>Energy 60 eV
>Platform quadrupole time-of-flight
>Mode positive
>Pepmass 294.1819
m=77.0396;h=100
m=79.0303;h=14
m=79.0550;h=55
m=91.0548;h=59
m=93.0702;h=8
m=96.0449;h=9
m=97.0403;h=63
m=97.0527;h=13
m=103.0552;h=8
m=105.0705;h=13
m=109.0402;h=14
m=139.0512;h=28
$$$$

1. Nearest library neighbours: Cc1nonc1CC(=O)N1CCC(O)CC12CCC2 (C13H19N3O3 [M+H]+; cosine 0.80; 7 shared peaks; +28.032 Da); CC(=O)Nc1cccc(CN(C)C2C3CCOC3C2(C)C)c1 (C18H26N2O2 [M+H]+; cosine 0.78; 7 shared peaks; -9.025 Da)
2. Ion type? [M+H]+
3. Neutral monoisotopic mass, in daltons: 293.1739
4. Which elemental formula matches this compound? C15H23N3O3
5. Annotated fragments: 139.0512 C6H7N2O2+; 97.0403 C4H5N2O+; 91.0548 C7H7+; 79.0550 C6H7+; 77.0396 C6H5+
6. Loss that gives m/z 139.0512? C9H17NO
7. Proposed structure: C(OC)C1(C2CCC2)CN(C(=O)NCc2cnc(C)o2)C1
